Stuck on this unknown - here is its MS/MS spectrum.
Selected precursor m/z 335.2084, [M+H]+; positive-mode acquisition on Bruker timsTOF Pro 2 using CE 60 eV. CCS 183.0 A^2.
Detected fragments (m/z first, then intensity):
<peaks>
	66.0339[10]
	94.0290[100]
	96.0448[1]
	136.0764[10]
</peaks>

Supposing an [M+H]+ ion, M works out to 335.2084 - 1.0073 = 334.2011 Da.
Mass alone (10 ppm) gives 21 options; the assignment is C17H26N4O3, error +1.9 ppm, RDBE 7.
The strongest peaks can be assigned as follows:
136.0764 C8H10NO+, loss of C9H17N3O2
94.0290 C5H4NO+, loss of C12H23N3O2
66.0339 C4H4N+, loss of C13H23N3O3
Assign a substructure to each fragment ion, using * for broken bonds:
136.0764 *C(=O)c1cccn1C(C)C
94.0290 *C(=O)c1cccn1*
66.0339 *c1cccn1*
All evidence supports C17H26N4O3 with the connectivity CC(C)n1cccc1C(=O)N1CCN(C2(C(N)=O)CCOC2)CC1.
